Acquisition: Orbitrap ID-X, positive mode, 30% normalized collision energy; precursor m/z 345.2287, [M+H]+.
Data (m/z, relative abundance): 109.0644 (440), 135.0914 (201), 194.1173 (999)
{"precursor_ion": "C19H29N4O2+", "formula": "C19H28N4O2", "smiles": "Cn1nc(C2CC2)cc1CNC(=O)C1CCCCC1N1CCCC1=O"}
